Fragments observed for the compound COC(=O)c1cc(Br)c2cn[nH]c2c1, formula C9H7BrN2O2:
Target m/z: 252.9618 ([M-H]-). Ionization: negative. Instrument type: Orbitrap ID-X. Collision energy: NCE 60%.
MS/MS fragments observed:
MZ 78.918; int 1.000; id Br- | MZ 115.029; int 0.047; id C7H3N2- | MZ 118.017; int 0.020 | MZ 119.024; int 0.066 | MZ 193.947; int 0.213; id C7H3BrN2- | MZ 252.960; int 0.046; id C9H6BrN2O2-
